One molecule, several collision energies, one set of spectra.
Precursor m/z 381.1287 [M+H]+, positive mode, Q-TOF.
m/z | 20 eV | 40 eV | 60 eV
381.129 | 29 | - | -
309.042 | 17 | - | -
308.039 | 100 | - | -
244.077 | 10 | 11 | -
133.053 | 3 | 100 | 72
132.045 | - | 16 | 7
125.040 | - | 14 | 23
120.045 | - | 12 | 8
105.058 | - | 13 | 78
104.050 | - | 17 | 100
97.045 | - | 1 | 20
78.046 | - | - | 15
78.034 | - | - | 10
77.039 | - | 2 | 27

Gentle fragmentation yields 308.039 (C14H11FNO4S+) as the main ion, while stronger fragmentation makes 104.050 (C7H6N+) the main ion.
Fragment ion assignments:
308.039 C14H11FNO4S+, 244.077 C14H11FNO2+, 133.053 C8H7NO+, 132.045 C8H6NO+, 125.040 C7H6FO+, 120.045 C7H6NO+, 105.058 C7H7N+, 104.050 C7H6N+
Assigned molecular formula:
C18H21FN2O4S
Assigned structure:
CCN(CC)S(=O)(=O)c1ccc(NC(=O)COc2ccccc2F)cc1
What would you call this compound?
N-[4-(diethylsulfamoyl)phenyl]-2-(2-fluorophenoxy)acetamide
